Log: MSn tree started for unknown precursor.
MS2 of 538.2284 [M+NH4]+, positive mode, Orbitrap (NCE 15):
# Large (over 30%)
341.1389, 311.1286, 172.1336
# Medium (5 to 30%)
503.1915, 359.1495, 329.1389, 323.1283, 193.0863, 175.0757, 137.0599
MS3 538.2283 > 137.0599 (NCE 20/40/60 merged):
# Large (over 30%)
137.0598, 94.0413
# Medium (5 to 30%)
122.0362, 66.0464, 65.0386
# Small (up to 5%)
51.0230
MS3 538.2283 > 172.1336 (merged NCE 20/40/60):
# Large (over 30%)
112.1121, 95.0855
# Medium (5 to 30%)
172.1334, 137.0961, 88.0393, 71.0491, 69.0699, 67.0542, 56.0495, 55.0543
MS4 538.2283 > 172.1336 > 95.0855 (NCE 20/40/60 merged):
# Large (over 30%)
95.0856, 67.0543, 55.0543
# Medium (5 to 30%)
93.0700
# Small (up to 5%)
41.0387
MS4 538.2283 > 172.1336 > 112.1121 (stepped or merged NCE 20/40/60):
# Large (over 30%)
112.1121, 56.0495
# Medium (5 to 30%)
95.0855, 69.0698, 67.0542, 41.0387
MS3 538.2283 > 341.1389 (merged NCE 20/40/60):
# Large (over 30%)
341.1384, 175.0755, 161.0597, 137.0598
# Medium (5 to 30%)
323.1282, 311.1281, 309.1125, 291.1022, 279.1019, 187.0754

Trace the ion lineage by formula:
C26H36NO11+ -(C18H27NO9)-> C8H9O2+
C26H36NO11+ -(C6H15NO6)-> C20H21O5+
Predicted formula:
C26H32O11
Inferred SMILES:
COc1cc(C2Oc3c(OC)cc(C=CCO)cc3C2CO)ccc1OC1OC(CO)C(O)C(O)C1O
Name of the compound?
Dehydrodiconiferyl alcohol 4-O-beta-D-glucopyranoside
Where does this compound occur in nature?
Pedicularis torta, Pedicularis longiflora
